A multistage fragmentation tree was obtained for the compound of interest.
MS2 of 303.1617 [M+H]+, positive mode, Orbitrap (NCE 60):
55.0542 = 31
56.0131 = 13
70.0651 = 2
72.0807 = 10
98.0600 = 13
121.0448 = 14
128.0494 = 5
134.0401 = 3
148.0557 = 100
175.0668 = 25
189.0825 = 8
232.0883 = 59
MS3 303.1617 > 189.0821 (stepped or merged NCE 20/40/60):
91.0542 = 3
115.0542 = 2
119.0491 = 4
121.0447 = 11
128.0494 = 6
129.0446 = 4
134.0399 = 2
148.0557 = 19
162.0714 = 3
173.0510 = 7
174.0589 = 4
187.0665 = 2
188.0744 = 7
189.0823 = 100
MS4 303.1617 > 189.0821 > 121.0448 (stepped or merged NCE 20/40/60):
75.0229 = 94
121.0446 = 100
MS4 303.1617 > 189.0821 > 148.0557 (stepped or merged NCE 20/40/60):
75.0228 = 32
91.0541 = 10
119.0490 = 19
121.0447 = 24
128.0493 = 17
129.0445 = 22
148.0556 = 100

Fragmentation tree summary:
C16H20FN4O+ -(C5H10N2O)-> C11H10FN2+ -(C2H3N)-> C9H7FN+
{"formula": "C16H19FN4O", "smiles": "c1cn(-c2ccc(F)cc2CNC(=O)N2CCCC2)c(C)n1"}
